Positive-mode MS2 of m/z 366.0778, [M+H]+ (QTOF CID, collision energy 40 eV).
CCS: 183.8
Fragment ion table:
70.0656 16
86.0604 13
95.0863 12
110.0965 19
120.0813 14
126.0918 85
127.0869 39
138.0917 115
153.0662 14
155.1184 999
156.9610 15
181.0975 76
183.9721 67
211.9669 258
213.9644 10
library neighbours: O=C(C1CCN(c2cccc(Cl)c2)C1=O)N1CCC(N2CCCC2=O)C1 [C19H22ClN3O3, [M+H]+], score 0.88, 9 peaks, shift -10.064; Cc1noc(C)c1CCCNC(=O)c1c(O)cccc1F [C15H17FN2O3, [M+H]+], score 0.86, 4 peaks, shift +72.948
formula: C17H17Cl2N3O2
fragments: 211.9669 C9H4Cl2NO+, 183.9721 C8H4Cl2N+, 181.0975 C9H13N2O2+, 155.1184 C8H15N2O+, 138.0917 C8H12NO+, 127.0869 C6H11N2O+, 126.0918 C7H12NO+
smiles: O=C(c1[nH]c2ccc(Cl)cc2c1Cl)N1CCC(N2CCCC2=O)C1
